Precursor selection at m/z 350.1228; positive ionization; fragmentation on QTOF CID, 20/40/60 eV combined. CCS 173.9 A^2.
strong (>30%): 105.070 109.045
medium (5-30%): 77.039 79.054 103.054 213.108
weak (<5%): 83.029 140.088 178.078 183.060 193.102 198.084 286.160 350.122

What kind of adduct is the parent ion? [M+H]+. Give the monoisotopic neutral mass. 349.1148. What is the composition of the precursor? C18H21FNO3S+. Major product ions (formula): 109.045 C7H6F+, 105.070 C8H9+, 103.054 C8H7+, 79.054 C6H7+, 77.039 C6H5+. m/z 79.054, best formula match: C6H7+. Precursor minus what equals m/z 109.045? C11H15NO3S. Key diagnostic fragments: 109.045 = fluorobenzyl, 77.039 = phenyl. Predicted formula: C18H20FNO3S. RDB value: 9. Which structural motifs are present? amide; sulfone; benzene ring; aryl fluoride. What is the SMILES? Cc1cccc(CS(=O)(=O)CC(=O)N(C)Cc2ccccc2F)c1.
